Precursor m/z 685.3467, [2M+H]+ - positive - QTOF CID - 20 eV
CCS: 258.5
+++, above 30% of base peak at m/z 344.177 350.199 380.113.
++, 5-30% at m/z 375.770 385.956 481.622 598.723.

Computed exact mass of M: 342.1692
Provide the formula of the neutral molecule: C18H22N4O3
